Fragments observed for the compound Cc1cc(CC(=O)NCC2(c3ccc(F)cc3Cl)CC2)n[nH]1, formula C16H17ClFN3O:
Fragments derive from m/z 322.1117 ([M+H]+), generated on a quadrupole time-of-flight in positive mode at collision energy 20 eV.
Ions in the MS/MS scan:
BEGIN PEAKS
183.0374(100) = C10H9ClF+
322.1122(90) = C16H18ClFN3O+
123.0557(79) = C6H7N2O+
140.0822(53) = C6H10N3O+
200.0642(50) = C10H12ClFN+
95.0609(45) = C5H7N2+
148.0685(15) = C10H9F+
304.1021(11) = C16H16ClFN3+
147.0611(8) = C10H8F+
155.0063(6) = C8H5ClF+
122.0720(5)
143.0065(3) = C7H5ClF+
END PEAKS
